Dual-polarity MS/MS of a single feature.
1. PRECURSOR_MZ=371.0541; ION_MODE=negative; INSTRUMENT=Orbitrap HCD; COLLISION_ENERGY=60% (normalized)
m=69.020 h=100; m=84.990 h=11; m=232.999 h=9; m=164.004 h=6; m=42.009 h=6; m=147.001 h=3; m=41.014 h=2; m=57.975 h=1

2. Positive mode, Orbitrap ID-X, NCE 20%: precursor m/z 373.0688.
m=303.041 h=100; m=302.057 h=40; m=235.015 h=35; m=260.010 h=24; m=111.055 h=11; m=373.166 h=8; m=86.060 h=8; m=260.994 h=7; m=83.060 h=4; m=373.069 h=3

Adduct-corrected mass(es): 372.0614 from 371.0541 as [M-H]-; 372.0615 from 373.0688 as [M+H]+.
Formula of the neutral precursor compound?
C13H11F3N6O2S
Major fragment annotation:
from the [M+H]+ precursor, 303.041 C12H10F3N2O2S+; 260.994 C9H4F3N2O2S+; 235.015 C8H6F3N2OS+; 86.060 C4H8NO+
What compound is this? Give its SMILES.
O=C(CCCn1cnnn1)Nc1nc2ccc(OC(F)(F)F)cc2s1
